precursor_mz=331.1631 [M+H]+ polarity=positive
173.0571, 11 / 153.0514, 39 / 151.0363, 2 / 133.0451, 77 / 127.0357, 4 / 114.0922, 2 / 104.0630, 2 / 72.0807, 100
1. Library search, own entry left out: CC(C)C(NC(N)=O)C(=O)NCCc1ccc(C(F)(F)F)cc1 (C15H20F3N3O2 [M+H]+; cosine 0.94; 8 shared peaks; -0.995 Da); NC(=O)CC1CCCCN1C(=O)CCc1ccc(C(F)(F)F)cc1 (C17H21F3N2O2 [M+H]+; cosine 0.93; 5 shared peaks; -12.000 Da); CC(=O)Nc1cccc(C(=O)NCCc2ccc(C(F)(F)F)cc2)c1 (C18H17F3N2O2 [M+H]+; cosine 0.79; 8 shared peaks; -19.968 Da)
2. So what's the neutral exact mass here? 330.1555
3. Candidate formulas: C16H21F3N2O2 (+0.9 ppm), C13H22F4N2O3 (-2.5 ppm), C10H26N4O6S (-4.5 ppm); 46 CHNOPSFCl formulas within 10 ppm
4. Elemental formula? C16H21F3N2O2
5. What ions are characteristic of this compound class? 72.0807 = valine immonium
6. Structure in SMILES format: C(Cc1ccc(C(F)(F)F)cc1)NC(=O)C(NC(C)=O)C(C)C
7. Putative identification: 2-acetamido-3-methyl-N-{2-[4-(trifluoromethyl)phenyl]ethyl}butanamide
8. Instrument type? Bruker timsTOF Pro 2
9. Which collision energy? 60 eV
10. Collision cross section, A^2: 171.0
